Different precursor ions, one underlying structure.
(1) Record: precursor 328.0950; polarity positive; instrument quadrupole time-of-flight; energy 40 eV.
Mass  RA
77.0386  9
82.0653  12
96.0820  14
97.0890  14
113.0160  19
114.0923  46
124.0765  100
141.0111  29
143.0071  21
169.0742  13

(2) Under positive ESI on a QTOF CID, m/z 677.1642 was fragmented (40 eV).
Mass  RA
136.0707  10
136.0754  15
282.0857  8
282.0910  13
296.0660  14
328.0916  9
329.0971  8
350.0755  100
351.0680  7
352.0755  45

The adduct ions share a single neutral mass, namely 327.0877 from 328.0950 as [M+H]+; 327.0875 from 677.1642 as [2M+Na]+.
Question: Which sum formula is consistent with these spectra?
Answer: C15H18ClNO5
Question: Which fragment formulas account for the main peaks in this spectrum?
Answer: from the [2M+Na]+ precursor, 350.0755 C15H18ClNNaO5+; 296.0660 C12H16ClNNaO4+; 136.0754 C8H10NO+
Question: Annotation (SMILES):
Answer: COCC1(C(=O)O)CCCN1C(=O)COc1ccccc1Cl
